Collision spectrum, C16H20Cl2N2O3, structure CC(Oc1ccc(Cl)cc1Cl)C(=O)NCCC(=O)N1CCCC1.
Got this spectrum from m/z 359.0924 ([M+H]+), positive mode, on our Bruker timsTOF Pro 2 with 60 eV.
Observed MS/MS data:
Large: m/z 125.0158; 126.0919; 154.0189; 188.9878
Medium: m/z 72.0816; 89.0393; 98.0601; 128.0029; 144.9610; 153.0105; 160.9924; 162.9719
